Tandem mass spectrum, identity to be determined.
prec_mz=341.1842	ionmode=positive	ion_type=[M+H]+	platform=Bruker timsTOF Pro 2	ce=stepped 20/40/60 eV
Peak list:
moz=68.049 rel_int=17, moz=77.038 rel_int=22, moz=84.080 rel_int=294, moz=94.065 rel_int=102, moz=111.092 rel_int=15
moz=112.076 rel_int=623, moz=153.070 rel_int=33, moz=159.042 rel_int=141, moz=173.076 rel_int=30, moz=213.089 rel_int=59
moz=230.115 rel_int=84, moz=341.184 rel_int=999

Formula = C18H23F3N2O
Groups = amide, secondary amine, benzene ring, piperidine, trifluoromethyl
Smiles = O=C(NC1CCCC1c1ccccc1C(F)(F)F)C1CCNCC1
